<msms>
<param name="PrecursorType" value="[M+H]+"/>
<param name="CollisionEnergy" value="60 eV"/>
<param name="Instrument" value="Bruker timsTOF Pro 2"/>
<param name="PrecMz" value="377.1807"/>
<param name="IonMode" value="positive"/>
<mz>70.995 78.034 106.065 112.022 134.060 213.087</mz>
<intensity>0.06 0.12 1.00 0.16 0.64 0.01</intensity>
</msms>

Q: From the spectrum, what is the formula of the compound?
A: C19H25FN4OS
Q: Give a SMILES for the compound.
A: FC1CC(CN(C)C(=O)CCc2ccccn2)N(Cc2csc(C)n2)C1
